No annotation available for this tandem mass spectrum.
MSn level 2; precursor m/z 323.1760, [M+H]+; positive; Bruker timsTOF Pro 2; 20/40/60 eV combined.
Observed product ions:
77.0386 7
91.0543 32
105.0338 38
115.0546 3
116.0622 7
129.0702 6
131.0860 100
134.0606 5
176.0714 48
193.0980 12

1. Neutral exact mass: 322.1681
2. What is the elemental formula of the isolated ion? C20H23N2O2+
3. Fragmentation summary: 193.0980 C10H13N2O2+; 176.0714 C10H10NO2+; 131.0860 C10H11+; 129.0702 C10H9+; 116.0622 C9H8+; 105.0338 C7H5O+; 91.0543 C7H7+; 77.0386 C6H5+
4. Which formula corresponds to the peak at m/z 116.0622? C9H8+
5. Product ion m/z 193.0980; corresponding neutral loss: C10H10
6. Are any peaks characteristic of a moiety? 105.0338 = benzoyl; 91.0543 = benzyl/tropylium; 77.0386 = phenyl
7. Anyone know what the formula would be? C20H22N2O2
8. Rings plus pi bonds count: 11
9. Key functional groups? amide, benzene ring
10. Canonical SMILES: O=C(CCNC(=O)c1ccccc1)NC1CCCc2ccccc21
